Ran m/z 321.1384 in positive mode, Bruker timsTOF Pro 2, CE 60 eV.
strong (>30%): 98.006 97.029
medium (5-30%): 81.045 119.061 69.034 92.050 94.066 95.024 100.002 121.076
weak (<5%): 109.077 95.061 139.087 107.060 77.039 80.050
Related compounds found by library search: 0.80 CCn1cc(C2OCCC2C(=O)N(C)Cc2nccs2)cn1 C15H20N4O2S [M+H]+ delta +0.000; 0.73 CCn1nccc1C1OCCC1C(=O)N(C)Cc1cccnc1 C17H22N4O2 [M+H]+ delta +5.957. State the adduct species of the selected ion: [M+H]+. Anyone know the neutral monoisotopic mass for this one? 320.1307. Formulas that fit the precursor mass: C15H20N4O2S (+1.3 ppm), C11H22F2O8 (+8.9 ppm), C19H22ClFO (-10.0 ppm); 49 CHNOPSFCl formulas within 10 ppm. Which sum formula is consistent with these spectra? C15H20N4O2S. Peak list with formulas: 119.061 C7H7N2+, 98.006 C4H4NS+, 97.029 C5H5O2+, 95.024 C4H3N2O+, 94.066 C6H8N+, 92.050 C6H6N+, 81.045 C4H5N2+, 69.034 C4H5O+. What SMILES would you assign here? CC(C)n1cc(C2OCCC2C(=O)NCc2nccs2)cn1.
